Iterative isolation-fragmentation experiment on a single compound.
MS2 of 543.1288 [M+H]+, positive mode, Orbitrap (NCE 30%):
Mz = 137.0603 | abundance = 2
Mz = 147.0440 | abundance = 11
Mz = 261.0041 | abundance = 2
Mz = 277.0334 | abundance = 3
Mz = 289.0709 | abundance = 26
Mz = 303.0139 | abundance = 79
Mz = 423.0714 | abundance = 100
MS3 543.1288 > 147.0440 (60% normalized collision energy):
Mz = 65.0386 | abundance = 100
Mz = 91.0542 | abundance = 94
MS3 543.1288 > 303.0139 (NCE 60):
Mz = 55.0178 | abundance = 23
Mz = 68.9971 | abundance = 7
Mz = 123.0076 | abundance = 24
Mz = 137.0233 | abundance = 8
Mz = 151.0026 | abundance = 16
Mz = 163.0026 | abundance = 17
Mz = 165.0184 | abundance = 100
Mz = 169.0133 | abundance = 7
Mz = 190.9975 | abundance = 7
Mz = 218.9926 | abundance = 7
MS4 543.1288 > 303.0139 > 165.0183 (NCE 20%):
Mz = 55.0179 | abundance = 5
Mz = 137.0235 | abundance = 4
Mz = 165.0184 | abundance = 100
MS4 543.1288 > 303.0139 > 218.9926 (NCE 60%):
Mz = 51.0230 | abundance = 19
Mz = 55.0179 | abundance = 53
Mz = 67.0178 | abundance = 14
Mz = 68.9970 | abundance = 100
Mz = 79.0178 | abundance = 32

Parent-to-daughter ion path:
C30H23O10+ -(C21H16O8)-> C9H7O2+
C30H23O10+ -(C16H16O2)-> C14H7O8+ -(C6H2O4)-> C8H5O4+
Formula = C30H22O10
Class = Phenylpropanoids and polyketides > Flavonoids > Biflavonoids and polyflavonoids
Smiles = O=C1CC(c2ccc(O)cc2)Oc2cc(O)c(-c3c(O)cc(O)c4c3OC(c3ccc(O)cc3)CC4=O)c(O)c21
Name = Rhusflavone
